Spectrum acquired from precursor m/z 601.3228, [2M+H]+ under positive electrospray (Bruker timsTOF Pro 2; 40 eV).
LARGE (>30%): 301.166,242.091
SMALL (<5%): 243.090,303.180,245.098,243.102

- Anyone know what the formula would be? C16H20N4O2
- Enter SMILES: CCCNC(=O)c1cccc(C(=O)Nc2c(C)n[nH]c2C)c1
